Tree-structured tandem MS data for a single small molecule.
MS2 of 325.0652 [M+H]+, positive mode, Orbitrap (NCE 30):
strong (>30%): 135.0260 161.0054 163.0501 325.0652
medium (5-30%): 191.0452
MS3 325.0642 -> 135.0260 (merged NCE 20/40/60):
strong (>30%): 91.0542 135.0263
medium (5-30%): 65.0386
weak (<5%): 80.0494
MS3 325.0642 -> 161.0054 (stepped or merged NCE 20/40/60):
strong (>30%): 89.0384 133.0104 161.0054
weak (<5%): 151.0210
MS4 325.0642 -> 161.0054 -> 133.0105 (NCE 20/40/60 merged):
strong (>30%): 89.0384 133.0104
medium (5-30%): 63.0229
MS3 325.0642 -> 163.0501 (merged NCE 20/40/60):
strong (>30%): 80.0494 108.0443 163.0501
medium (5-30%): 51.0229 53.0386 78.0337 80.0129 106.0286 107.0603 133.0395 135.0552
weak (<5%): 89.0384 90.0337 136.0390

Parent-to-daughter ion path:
C17H13N2O3S+ -(C9H6N2O3)-> C8H7S+
C17H13N2O3S+ -(C8H8N2O2)-> C9H5OS+ -(CO)-> C8H5S+
C17H13N2O3S+ -(C9H6OS)-> C8H7N2O2+
Question: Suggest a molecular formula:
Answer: C17H12N2O3S
Question: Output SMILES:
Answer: O=C1COc2ccc(NC(=O)c3cc4ccccc4s3)cc2N1
Question: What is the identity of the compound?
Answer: N-(3-oxo-3,4-dihydro-2H-1,4-benzoxazin-6-yl)-1-benzothiophene-2-carboxamide
